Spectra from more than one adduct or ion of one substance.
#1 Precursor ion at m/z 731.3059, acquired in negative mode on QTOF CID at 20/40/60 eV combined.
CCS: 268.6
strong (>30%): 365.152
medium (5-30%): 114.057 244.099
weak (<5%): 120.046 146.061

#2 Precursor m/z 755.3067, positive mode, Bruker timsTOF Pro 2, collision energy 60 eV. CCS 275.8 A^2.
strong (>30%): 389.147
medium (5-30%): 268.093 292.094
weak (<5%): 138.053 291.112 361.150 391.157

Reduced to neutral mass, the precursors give 366.1566 from 731.3059 as [2M-H]-; 366.1587 from 755.3067 as [2M+Na]+.
Question: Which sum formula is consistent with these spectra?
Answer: C21H22N2O4
Question: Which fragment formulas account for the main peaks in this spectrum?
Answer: from the [2M-H]- precursor, 365.152 C21H21N2O4-; 244.099 C14H14NO3-; 120.046 C7H6NO-; 114.057 C5H8NO2-
Question: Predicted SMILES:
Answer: O=C(CC(NC(=O)c1ccccc1)c1ccccc1)NCC1(C(=O)O)CC1
